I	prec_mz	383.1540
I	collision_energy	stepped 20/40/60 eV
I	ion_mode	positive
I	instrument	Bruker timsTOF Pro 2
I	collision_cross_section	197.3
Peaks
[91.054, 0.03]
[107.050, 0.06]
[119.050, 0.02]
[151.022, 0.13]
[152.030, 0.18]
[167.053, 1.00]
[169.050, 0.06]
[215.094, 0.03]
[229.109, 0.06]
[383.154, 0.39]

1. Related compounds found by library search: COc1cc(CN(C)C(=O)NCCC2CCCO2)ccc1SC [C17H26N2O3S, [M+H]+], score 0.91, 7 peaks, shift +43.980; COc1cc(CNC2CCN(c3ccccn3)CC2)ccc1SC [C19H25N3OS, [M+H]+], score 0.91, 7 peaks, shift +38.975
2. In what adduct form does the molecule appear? [M+H]+
3. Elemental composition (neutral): C20H22N4O2S
4. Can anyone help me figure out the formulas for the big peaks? 229.109 C12H13N4O+; 169.050 C9H5N4+; 167.053 C9H11OS+; 151.022 C8H7OS+; 107.050 C7H7O+; 91.054 C7H7+
5. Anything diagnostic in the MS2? 91.054 = benzyl/tropylium
6. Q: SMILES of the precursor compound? COc1cc(CN(C)c2ccc(-c3nc(C)cc(=O)[nH]3)cn2)ccc1SC
